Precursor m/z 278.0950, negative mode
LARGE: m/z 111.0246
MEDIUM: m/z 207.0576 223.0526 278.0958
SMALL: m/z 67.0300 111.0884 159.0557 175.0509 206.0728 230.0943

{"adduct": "[M-H]-", "candidate_formulas": "C13H14FN3O3 (+1.3 ppm), C10H18ClF4NO (+3.5 ppm), C11H11F2N7 (-7.6 ppm); 25 CHNOPSFCl formulas within 10 ppm", "formula": "C13H14FN3O3", "smiles": "CCc1nonc1NC(=O)C(C)Oc1ccccc1F", "instrument": "Bruker timsTOF Pro 2", "collision_energy": "20 eV", "ccs": "161.2"}
